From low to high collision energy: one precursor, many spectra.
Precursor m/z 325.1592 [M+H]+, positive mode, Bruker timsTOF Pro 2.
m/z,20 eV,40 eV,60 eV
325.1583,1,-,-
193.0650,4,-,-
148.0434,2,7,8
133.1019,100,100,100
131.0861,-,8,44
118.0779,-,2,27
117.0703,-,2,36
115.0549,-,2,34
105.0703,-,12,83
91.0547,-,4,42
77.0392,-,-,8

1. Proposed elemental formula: C16H24N2O3S
2. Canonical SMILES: Cc1ccc(C(C)NC(=O)CN2CCS(=O)(=O)CC2)cc1C
